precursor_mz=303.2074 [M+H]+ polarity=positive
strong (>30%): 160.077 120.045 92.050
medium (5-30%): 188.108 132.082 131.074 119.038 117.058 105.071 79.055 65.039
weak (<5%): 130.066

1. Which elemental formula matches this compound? C18H26N2O2
2. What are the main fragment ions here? 188.108 C12H14NO+, 160.077 C10H10NO+, 120.045 C7H6NO+, 119.038 C7H5NO+, 117.058 C8H7N+, 92.050 C6H6N+, 79.055 C6H7+, 65.039 C5H5+
3. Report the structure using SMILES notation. O=C(c1ccc(NCC2CCC2)cc1)N1CCC(CO)CC1
4. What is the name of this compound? (1-{4-[(cyclobutylmethyl)amino]benzoyl}piperidin-4-yl)methanol
5. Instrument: Bruker timsTOF Pro 2
6. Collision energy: 60 eV
7. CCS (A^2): 183.2
